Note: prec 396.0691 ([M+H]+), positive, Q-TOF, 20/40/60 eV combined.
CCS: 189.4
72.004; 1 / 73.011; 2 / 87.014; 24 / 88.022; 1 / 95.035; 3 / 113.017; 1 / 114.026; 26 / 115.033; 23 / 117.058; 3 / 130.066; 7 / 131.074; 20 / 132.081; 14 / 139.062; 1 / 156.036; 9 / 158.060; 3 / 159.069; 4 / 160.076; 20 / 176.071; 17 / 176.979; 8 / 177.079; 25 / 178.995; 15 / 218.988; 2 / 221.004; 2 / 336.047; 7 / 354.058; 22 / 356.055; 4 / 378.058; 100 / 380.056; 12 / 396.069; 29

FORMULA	C16H17N3O5S2
FRAGMENTS	378.058 C16H16N3O4S2+; 354.058 C14H16N3O4S2+; 176.071 C10H10NO2+; 160.076 C10H10NO+; 132.081 C9H10N+; 131.074 C9H9N+; 115.033 C4H7N2S+; 114.026 C4H6N2S+
SMILES	CC(=O)Nc1nc(C)c(S(=O)(=O)N2CCCc3cc(C(=O)O)ccc32)s1
